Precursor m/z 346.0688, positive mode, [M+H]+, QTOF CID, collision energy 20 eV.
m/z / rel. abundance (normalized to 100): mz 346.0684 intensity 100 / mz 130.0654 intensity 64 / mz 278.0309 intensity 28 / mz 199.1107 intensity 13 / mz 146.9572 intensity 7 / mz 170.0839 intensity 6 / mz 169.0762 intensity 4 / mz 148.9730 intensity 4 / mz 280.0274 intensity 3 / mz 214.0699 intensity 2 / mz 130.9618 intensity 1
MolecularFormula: C16H15N3O2S2. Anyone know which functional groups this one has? aniline nitrogen; sulfonamide; benzene ring; thiophene; imidazole. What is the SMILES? O=S(=O)(c1cccs1)N1CC(n2ccnc2)Cc2ccccc21.
